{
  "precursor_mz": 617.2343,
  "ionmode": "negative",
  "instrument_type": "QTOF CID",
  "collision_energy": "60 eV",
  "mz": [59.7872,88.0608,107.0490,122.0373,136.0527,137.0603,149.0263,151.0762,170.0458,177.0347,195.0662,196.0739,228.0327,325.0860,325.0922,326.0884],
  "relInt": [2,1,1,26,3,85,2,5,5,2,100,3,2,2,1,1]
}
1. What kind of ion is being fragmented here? [2M-H]-
2. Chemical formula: C15H19NO6
3. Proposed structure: O(CC(=O)N1CCOCC1C(=O)O)c1ccc(C)cc1OC
